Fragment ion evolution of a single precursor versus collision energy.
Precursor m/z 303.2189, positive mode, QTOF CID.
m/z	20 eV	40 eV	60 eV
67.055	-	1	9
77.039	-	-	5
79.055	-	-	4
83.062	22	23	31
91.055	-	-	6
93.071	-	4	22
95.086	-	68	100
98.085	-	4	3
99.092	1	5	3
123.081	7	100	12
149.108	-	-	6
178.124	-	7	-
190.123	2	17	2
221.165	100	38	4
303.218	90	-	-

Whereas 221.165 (C13H21N2O+) is the most intense fragment under gentle conditions, 95.086 (C7H11+) prevails under harsh ones.
Adduct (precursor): [M+H]+
Assigned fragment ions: 221.165 C13H21N2O+, 190.123 C12H16NO+, 123.081 C8H11O+, 95.086 C7H11+, 93.071 C7H9+, 83.062 C4H7N2+
Elemental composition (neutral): C17H26N4O
2D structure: CN1CCN(C(=O)C2=CCCCCC2)CC1c1nccn1C
